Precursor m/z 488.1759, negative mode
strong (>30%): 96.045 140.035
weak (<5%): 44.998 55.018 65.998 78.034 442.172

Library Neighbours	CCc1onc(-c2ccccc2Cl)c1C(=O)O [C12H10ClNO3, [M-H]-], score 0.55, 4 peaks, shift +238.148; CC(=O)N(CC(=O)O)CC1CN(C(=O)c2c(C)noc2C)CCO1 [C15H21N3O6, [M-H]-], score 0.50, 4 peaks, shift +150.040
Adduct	[M+HCOO]-
Formula	C24H27ClFN3O2
Precursor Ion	C25H28ClFN3O4-
Fragments	96.045 C5H6NO-, 55.018 C3H3O-
Smiles	O=C(CN1CCc2ccccc2C1C(=O)N1CCCCC1)NCc1ccc(F)cc1Cl
Name	N-[(2-CHLORO-4-FLUOROPHENYL)METHYL]-2-[1-(PIPERIDINE-1-CARBONYL)-1,2,3,4-TETRAHYDROISOQUINOLIN-2-YL]ACETAMIDE
Instrument	Orbitrap ID-X
Collision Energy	stepped or merged NCE 15/20/60
